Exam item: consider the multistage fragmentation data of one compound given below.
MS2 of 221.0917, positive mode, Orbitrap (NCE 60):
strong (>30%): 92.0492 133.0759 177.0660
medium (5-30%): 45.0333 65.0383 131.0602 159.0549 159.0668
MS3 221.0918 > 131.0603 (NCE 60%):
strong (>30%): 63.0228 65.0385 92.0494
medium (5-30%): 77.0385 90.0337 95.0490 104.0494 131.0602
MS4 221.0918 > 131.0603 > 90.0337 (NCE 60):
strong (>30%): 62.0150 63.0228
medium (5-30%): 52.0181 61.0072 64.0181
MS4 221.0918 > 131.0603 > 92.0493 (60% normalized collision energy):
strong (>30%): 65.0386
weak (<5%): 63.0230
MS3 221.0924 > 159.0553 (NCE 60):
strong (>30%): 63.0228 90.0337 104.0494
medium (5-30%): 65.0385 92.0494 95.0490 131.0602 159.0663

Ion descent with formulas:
C11H13N2O3+ -(C3H6O3)-> C8H7N2+ -(C2H3N)-> C6H4N+
C11H13N2O3+ -(C3H6O3)-> C8H7N2+ -(C2HN)-> C6H6N+
C11H13N2O3+ -(C2H6O2)-> C9H7N2O+
{"adduct": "[M+H]+", "formula": "C11H12N2O3", "smiles": "Cc1nc2cc(C(=O)O)ccc2n1CCO"}
